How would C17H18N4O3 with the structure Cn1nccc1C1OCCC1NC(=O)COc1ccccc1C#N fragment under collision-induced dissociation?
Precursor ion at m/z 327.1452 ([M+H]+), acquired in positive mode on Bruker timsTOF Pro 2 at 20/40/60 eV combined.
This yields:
95.0620; 11 / 102.0351; 8
132.0452; 12 / 133.0771; 8
150.1036; 8 / 151.0883; 21
190.0983; 9 / 191.1061; 8
245.0930; 35 / 297.1360; 17
309.1357; 22 / 327.1459; 100
